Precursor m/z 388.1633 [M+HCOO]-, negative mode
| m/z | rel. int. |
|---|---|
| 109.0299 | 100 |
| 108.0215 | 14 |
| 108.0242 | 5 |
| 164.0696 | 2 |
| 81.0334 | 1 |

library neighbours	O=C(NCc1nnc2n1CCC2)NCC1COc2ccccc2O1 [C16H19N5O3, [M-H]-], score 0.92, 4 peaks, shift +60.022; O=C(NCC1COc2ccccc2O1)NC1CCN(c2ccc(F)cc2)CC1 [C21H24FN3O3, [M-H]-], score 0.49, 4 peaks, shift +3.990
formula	C17H21N5O3
precursor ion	C18H22N5O5-
fragments	109.0299 C6H5O2-, 108.0215 C4H2N3O-
groups	urea, benzene ring
smiles	O=C(NCc1nnc2n1CCCC2)NCC1COc2ccccc2O1
instrument	Bruker timsTOF Pro 2
collision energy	60 eV
ccs	195.4
